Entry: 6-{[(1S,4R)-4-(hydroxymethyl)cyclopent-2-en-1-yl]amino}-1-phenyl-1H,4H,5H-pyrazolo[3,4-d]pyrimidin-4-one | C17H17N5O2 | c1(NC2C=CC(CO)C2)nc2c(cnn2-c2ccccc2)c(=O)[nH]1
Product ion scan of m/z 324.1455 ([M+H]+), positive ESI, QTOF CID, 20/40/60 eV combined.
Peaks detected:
strong (>30%): 228.0882 [C11H10N5O+] 324.1456 [C17H18N5O2+]
medium (5-30%): 77.0388 [C6H5+] 79.0545 [C6H7+] 129.0455 131.0611 144.0527 156.0562 158.0720 186.0665 211.0618 [C11H7N4O+]
weak (<5%): 119.0612 141.0452 143.0608 169.0408 183.0672 [C10H7N4+]
Ion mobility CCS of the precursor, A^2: 179.3
